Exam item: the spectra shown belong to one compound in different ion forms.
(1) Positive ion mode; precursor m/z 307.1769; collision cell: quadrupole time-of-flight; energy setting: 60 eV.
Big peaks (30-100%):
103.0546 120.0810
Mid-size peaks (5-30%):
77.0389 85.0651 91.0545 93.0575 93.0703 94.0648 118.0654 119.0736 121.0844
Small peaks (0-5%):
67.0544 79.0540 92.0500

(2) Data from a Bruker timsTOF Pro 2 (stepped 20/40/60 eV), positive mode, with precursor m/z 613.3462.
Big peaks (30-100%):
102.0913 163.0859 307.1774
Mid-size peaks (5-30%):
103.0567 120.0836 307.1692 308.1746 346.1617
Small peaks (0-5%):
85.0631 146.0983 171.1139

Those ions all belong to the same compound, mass 306.1696 from 307.1769 as [M+H]+; 306.1695 from 613.3462 as [2M+H]+.
1. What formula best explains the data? C15H22N4O3
2. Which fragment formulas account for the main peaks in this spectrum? from the [M+H]+ precursor, 120.0810 C8H10N+, 103.0546 C8H7+, 94.0648 C6H8N+, 93.0575 C6H7N+, 77.0389 C6H5+
3. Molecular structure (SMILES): CC(NC(=O)NCC1CCCO1)c1ccc(NC(N)=O)cc1
4. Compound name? 1-{1-[4-(carbamoylamino)phenyl]ethyl}-3-[(oxolan-2-yl)methyl]urea
